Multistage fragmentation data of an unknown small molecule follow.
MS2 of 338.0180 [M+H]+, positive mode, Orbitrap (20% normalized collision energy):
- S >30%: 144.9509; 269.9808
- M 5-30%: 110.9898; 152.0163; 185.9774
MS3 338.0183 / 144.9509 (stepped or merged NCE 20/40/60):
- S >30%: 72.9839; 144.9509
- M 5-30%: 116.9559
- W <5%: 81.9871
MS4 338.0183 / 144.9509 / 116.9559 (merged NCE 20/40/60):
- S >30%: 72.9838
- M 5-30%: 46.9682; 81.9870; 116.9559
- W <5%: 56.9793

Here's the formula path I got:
C14H13ClN3OS2+, minus C9H11N3S gives C5H2ClOS+, minus CO gives C4H2ClS+
Predicted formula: C14H12ClN3OS2. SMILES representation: O=C(NCC(c1cccs1)n1cccn1)c1ccc(Cl)s1.
